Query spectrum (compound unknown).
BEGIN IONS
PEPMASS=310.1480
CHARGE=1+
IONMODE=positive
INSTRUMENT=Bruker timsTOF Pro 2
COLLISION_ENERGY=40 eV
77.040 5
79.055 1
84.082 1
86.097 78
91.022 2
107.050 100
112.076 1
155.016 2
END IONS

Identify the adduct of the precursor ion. [M+H]+
Q: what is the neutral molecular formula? C16H23NO3S
Name: N-cyclopropyl-N-ethyl-2-[4-(propane-2-sulfonyl)phenyl]acetamide
Q: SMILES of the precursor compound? CCN(C(=O)Cc1ccc(S(=O)(=O)C(C)C)cc1)C1CC1
